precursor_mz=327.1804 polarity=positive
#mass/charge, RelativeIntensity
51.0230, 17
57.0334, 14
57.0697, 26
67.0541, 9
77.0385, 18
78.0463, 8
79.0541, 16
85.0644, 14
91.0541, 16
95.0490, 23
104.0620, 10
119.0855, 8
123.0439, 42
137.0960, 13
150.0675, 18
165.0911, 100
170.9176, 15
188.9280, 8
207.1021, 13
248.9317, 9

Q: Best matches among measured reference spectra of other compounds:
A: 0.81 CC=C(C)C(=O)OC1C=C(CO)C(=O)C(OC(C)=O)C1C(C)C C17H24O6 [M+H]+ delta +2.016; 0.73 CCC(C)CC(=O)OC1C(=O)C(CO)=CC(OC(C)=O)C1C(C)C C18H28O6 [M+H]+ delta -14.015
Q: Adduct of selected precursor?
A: [M+H]+
Q: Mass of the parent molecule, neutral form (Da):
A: 326.1729
Q: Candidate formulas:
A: C17H26O6 (+0.6 ppm), C15H28F2O3S (+1.2 ppm), C11H27FN6S2 (+2.6 ppm), C11H27N4O5P (+3.7 ppm), C18H27FO2S (+4.7 ppm); 18 CHNOPSFCl formulas within 5 ppm
Q: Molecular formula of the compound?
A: C17H26O6
Q: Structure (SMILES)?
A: CC(=O)OC1C=C(CO)C(=O)C(OC(=O)CC(C)C)C1C(C)C
Q: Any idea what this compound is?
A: [5-acetyloxy-3-(hydroxymethyl)-2-oxo-6-propan-2-ylcyclohex-3-en-1-yl] 3-methylbutanoate
Q: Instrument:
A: Orbitrap ID-X, MSn scans merged into one pseudo-MS2
Q: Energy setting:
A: merged NCE 20/30/40/60
